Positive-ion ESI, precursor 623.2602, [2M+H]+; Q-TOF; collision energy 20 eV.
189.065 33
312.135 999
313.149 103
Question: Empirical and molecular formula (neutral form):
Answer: C17H17N3O3
Question: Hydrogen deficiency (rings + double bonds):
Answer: 11
Question: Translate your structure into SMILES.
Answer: C1CCCc2c(-c3nc(Cc4cccc(OC)c4)no3)noc21
